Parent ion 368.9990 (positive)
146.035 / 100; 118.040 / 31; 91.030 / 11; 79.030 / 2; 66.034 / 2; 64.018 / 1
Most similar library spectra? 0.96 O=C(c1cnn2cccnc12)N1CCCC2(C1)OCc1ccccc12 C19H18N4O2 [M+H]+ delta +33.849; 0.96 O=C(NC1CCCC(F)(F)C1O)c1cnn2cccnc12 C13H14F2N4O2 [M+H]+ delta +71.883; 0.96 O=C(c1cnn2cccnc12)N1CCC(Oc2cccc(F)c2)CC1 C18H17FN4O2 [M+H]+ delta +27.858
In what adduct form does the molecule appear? [M+H]+
Formula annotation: C16H9BrN4O2
Detected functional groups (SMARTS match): ester; benzene ring; pyridine; pyrazole; pyrimidine; aryl bromide
Best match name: 8-bromoquinolin-3-yl pyrazolo[1,5-a]pyrimidine-3-carboxylate
Structure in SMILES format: O=C(Oc1cnc2c(Br)cccc2c1)c1cnn2cccnc12
Which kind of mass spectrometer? Bruker timsTOF Pro 2
Energy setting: 60 eV
Collision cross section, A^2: 175.7
